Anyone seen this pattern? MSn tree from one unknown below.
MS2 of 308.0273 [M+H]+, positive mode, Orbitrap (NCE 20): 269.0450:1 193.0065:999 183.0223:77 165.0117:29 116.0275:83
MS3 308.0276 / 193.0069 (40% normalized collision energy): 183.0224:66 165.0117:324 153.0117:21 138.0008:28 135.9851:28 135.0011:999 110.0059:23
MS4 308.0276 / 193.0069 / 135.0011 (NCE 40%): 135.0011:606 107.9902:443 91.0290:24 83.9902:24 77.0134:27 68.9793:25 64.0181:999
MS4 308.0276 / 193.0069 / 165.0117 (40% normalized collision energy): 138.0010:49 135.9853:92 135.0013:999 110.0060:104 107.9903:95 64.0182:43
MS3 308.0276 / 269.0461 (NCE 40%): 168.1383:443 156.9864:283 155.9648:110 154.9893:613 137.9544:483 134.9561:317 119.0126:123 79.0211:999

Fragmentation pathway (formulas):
C11H10N5O2S2+, minus C3H5N3S gives C8H5N2O2S+, minus C2H2O2 gives C6H3N2S+
C11H10N5O2S2+, minus C3H5N3S gives C8H5N2O2S+, minus CO gives C7H5N2OS+
Top-ranked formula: C11H9N5O2S2. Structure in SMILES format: Cc1nnc(NC(=O)Cn2cnc3sccc3c2=O)s1.
